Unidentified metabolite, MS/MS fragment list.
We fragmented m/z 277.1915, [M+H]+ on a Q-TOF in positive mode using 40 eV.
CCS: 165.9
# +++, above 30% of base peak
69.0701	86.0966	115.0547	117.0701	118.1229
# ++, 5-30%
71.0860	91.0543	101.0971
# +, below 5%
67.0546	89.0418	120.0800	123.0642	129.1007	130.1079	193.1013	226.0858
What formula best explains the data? C16H24N2O2
Deduced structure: COCC(NC(=O)NC1Cc2ccccc2C1)C(C)C
